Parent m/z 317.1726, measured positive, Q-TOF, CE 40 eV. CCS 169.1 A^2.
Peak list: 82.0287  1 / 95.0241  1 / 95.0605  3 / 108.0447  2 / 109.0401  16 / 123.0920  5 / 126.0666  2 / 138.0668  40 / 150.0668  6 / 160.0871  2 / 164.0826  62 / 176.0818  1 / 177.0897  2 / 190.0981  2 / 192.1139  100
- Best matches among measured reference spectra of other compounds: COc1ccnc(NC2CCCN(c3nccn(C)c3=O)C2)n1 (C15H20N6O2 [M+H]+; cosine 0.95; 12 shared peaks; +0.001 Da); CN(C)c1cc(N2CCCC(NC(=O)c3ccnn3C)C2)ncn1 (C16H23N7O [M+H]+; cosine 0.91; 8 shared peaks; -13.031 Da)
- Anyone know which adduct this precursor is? [M+H]+
- Candidate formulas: C15H20N6O2 (+1.7 ppm), C10H20F4N6O (+5.9 ppm), C12H26F2N2O3S (+6.7 ppm), C12H24N6O2S (-8.9 ppm); 32 CHNOPSFCl formulas within 10 ppm
- State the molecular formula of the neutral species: C15H20N6O2
- Please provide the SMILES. CNC(=O)c1ccn(C2CCCN(c3nccc(OC)n3)C2)n1
